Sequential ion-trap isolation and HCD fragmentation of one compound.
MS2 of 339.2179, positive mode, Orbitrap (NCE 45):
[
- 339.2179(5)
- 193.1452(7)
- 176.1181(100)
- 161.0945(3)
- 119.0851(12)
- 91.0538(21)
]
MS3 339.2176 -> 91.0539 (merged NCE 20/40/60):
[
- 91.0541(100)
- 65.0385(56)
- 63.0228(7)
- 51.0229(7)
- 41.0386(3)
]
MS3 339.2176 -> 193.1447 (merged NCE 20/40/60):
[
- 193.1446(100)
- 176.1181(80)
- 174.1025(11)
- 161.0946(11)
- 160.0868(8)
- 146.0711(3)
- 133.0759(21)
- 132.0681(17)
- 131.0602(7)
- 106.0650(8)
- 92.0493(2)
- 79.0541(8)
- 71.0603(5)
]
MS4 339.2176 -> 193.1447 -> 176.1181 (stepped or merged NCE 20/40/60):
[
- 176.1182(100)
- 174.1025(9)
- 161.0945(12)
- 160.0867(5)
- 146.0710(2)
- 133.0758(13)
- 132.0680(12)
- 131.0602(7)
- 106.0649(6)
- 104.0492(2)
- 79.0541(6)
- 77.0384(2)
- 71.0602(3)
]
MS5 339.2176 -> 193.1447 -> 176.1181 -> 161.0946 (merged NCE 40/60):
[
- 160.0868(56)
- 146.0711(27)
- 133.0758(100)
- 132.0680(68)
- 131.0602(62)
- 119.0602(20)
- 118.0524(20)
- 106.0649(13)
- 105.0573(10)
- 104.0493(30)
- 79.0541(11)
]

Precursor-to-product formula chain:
C20H27N4O+ -(C13H20N4O)-> C7H7+
C20H27N4O+ -(C10H10O)-> C10H17N4+ -(H3N)-> C10H14N3+ -(CH3)-> C9H11N3+
{"adduct": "[M+H]+", "formula": "C20H26N4O", "smiles": "CCC(C(=O)NC1CCc2nc(N(C)C)ncc2C1)c1ccccc1"}
